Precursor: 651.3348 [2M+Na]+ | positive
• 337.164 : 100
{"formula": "C17H22N4O2", "precursor_ion": "C34H44N8NaO4+", "instrument": "Bruker timsTOF Pro 2", "collision_energy": "20 eV", "ccs": "242.7"}
